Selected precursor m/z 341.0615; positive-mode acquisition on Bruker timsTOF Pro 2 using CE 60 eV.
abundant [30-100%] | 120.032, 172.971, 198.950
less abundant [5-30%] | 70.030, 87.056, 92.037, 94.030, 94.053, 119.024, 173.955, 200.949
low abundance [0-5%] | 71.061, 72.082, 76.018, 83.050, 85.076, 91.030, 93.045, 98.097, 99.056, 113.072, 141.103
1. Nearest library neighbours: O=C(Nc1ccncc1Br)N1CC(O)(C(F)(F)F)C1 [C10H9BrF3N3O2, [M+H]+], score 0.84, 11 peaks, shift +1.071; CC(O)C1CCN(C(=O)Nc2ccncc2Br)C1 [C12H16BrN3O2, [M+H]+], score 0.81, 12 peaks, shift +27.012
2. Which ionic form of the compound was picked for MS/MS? [M+H]+
3. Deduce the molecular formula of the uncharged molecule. C13H17BrN4O2
4. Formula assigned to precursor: C13H18BrN4O2+
5. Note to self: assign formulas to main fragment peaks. 198.950 C6H4BrN2O+; 172.971 C5H6BrN2+; 120.032 C6H4N2O+
6. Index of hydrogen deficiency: 7
7. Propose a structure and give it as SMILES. CC(C)C1C(=O)NCCN1C(=O)Nc1ccncc1Br
